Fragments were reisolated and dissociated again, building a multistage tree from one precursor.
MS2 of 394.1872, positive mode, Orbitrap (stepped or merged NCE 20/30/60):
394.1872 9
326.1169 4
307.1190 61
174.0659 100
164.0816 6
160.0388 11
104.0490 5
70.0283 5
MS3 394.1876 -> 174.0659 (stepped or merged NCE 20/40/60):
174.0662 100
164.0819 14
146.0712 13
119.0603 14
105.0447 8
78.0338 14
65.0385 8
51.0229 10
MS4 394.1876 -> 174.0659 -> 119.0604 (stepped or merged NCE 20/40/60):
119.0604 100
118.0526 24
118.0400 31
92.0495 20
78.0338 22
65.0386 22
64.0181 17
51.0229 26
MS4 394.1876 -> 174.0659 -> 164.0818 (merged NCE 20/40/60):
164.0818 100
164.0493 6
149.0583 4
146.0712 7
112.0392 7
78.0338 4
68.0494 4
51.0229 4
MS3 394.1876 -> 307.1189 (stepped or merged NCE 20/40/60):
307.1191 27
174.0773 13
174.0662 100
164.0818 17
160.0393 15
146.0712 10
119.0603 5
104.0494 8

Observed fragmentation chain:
C21H24N5O3+ -(C12H16N2O2)-> C9H8N3O+ -(C2HNO)-> C7H7N2+
C21H24N5O3+ -(C4H9NO)-> C17H15N4O2+
Adduct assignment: [M+H]+. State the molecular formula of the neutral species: C21H23N5O3. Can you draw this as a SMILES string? Cc1c(NC(=O)c2cnc3c(c2)c(C)nn3C)cccc1C(=O)N1CCOCC1.
